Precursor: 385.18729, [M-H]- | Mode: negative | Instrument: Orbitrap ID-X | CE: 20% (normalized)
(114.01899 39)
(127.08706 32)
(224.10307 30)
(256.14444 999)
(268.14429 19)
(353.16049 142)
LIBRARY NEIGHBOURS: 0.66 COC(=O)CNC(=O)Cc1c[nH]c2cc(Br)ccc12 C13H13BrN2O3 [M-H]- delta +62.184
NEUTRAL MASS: 386.1954
FORMULA: C20H26N4O4
FRAGMENTS: 353.16049 C19H21N4O3-; 256.14444 C15H18N3O-; 127.08706 C6H11N2O-; 114.01899 C4H4NO3-
RDBE: 10
SMILES: COC(=O)C(C)NC(=O)N1CCN(C(=O)CCc2c[nH]c3ccccc23)CC1
NAME: (S)-methyl 2-(4-(3-(1H-indol-3-yl)propanoyl)piperazine-1-carboxamido)propanoate
